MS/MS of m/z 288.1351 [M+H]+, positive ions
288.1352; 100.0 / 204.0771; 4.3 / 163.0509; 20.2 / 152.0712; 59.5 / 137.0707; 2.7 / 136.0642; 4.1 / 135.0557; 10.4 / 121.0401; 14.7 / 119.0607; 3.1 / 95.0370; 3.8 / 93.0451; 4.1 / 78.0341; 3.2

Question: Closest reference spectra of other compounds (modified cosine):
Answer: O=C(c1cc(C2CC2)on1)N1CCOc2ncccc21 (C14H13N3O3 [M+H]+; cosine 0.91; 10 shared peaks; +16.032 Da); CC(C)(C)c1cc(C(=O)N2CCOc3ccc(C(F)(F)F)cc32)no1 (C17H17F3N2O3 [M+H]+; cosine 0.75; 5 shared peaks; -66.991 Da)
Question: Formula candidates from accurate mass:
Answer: C7H19ClFN7O2 (+1.9 ppm), C15H17N3O3 (+2.9 ppm), C12H21ClF3NO (+5.0 ppm), C13H14FN7 (-5.7 ppm), C12H21N3O3S (-8.8 ppm); 28 CHNOPSFCl formulas within 10 ppm
Question: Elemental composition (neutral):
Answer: C15H17N3O3
Question: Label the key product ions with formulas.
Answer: 204.0771 C10H10N3O2+, 163.0509 C8H7N2O2+, 152.0712 C8H10NO2+, 136.0642 C7H8N2O+, 135.0557 C7H7N2O+, 121.0401 C6H5N2O+, 95.0370 C5H5NO+, 93.0451 C5H5N2+
Question: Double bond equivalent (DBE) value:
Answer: 9
Question: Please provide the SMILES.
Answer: CC(C)(C)c1cc(C(=O)N2CCOc3ncccc32)no1
Question: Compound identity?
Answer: 5-tert-butyl-3-{1H,2H,3H-pyrido[2,3-b][1,4]oxazine-1-carbonyl}-1,2-oxazole
Question: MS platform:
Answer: Bruker timsTOF Pro 2
Question: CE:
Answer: 20/40/60 eV combined
Question: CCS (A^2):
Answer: 171.8
